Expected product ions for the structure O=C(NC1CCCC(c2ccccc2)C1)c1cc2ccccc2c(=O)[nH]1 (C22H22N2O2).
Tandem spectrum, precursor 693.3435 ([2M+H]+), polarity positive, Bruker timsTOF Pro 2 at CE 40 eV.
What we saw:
[
159.1180[4] [C12H15+]
172.0402[11] [C10H6NO2+]
189.0663[38] [C10H9N2O2+]
347.1760[100] [C22H23N2O2+]
]
